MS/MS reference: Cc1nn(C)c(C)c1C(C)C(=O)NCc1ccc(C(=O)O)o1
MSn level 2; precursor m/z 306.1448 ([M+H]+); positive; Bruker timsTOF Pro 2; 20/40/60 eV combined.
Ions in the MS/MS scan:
m/z (Th);Int.;Annotation
79.0186;13;C5H3O+
81.0344;4;C5H5O+
82.0660;6;C5H8N+
97.0289;10;C5H5O2+
109.0291;6;C6H5O2+
122.0843;2;C7H10N2+
123.0921;2;C7H11N2+
125.0239;32;C6H5O3+
135.0923;3;C8H11N2+
137.1080;100;C8H13N2+
182.1299;4;C9H16N3O+
288.1353;4;C15H18N3O3+
306.1461;95;C15H20N3O4+
Collision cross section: 163.5
